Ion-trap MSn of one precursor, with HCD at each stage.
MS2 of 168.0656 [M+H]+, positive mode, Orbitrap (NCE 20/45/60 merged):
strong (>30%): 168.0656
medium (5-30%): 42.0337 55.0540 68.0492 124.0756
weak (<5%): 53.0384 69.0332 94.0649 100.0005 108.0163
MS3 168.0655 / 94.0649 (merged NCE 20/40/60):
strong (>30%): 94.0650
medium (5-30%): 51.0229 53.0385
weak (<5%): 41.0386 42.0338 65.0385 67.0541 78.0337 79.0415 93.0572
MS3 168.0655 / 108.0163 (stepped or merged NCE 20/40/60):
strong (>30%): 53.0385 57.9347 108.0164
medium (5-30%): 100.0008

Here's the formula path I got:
C8H10NO3+, minus C2H2O3 gives C6H8N+
FORMULA: C8H9NO3
NAME: 2-cyclopropyl-4-methyl-1,3-oxazole-5-carboxylic acid
SMILES: Cc1nc(C2CC2)oc1C(=O)O
